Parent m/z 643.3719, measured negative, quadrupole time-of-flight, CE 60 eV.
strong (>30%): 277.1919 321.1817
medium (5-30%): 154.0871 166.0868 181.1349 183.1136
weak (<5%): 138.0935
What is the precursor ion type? [2M-H]-. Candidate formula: C17H26N2O4. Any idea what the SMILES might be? CC(NC(=O)C1CCCC1)C(=O)N1CCC2(CC1)CC2C(=O)O. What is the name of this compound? 6-[2-(cyclopentylformamido)propanoyl]-6-azaspiro[2.5]octane-1-carboxylic acid.
